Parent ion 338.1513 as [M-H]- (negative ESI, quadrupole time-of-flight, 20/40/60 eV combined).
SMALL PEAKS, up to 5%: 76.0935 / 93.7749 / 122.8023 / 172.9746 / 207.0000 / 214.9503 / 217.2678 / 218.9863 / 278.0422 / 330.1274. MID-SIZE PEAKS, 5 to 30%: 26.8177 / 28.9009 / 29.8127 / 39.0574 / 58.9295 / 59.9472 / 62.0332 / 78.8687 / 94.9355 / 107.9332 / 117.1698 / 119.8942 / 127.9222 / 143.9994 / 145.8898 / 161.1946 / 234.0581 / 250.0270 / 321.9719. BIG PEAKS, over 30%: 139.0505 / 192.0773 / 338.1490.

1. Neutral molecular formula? C19H21N3O3
2. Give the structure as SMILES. C1(=O)CC(NC(=O)c2c(C)noc2C)CN1C1CC1c1ccccc1
